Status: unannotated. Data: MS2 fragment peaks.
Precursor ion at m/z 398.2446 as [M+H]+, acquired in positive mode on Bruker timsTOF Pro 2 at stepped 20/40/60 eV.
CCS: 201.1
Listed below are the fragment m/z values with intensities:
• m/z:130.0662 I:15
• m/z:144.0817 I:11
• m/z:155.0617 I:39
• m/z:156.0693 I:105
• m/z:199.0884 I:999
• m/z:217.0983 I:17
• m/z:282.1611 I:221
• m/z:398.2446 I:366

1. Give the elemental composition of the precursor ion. C23H32N3O3+
2. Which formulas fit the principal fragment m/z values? 282.1611 C17H20N3O+, 199.0884 C12H11N2O+, 156.0693 C10H8N2+, 155.0617 C10H7N2+
3. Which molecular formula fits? C23H31N3O3
4. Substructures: amide, benzene ring, piperidine, pyrazole
5. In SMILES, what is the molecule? Cc1ccc(-n2nc(C(=O)N3CCC(OCC4CCCCO4)CC3)cc2C)cc1
